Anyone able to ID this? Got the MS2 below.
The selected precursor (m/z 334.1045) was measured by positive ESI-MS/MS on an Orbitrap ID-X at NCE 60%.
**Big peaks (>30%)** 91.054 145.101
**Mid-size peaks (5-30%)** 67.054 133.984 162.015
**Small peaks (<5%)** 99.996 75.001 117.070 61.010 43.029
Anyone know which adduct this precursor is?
[M+H]+
Neutral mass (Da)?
333.0970
What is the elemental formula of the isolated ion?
C16H20N3OS2+
Annotate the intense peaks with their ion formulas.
162.015 C4H8N3S2+, 145.101 C11H13+, 133.984 C2H4N3S2+, 91.054 C7H7+, 67.054 C5H7+
Label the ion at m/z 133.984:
C2H4N3S2+
Precursor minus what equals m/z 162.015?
C12H12O
What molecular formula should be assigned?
C16H19N3OS2
Rings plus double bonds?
9
Substructure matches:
amide; thioether; benzene ring
Which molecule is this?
N-[5-(ethylsulfanyl)-1,3,4-thiadiazol-2-yl]-1-phenylcyclopentanecarboxamide
Please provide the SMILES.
CCSc1nnc(NC(=O)C2(c3ccccc3)CCCC2)s1
